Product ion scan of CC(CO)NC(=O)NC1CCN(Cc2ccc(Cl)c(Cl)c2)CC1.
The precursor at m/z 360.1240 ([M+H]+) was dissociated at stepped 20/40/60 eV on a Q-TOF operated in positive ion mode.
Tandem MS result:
# mass/charge	Intensity %	assignment
123.000	4	C7H4Cl+
158.977	100	C7H5Cl2+
242.051	31	C12H14Cl2N+
259.077	14	C12H17Cl2N2+
285.057	33	C13H15Cl2N2O+
360.125	55	C16H24Cl2N3O2+
CCS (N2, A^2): 185.4
